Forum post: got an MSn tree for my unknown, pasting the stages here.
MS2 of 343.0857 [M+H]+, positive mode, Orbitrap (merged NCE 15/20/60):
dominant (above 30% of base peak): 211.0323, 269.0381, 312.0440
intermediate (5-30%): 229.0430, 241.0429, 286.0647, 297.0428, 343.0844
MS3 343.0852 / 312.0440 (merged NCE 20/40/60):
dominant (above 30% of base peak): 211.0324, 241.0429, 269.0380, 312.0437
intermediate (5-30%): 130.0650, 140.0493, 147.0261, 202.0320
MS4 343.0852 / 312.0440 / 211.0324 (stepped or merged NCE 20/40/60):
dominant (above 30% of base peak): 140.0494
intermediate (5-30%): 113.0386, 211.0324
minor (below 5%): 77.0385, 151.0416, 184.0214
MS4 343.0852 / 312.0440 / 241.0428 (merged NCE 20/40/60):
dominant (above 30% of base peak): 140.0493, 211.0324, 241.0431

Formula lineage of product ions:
C16H15N4O3S+, minus CH5N gives C15H10N3O3S+, minus C3H3NO3 gives C12H7N2S+
C16H15N4O3S+, minus CH5N gives C15H10N3O3S+, minus C2HNO2 gives C13H9N2OS+
FORMULA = C16H14N4O3S
SMILES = CNC(=O)NC(=O)Cn1cnc2sc(-c3ccccc3)cc2c1=O
